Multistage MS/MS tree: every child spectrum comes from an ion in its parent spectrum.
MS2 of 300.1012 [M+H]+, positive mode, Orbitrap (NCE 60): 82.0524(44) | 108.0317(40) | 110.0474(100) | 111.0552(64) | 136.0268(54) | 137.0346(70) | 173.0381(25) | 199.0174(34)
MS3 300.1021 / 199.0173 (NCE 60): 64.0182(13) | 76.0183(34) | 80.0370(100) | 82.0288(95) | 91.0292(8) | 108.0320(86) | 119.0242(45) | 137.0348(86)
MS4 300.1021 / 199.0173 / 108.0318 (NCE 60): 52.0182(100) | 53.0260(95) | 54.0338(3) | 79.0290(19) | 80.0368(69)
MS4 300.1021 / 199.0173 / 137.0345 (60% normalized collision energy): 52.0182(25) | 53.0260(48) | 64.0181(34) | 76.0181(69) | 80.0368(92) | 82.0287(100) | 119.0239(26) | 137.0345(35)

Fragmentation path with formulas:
C12H18N3O4S+, minus C5H11NO gives C7H7N2O3S+, minus C2H3O2S gives C5H4N2O+
C12H18N3O4S+, minus C5H11NO gives C7H7N2O3S+, minus CH2OS gives C6H5N2O2+
What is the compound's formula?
C12H17N3O4S
Propose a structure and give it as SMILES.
CS(=O)(=O)c1ccc(NC(=O)NC2CCOCC2)cn1
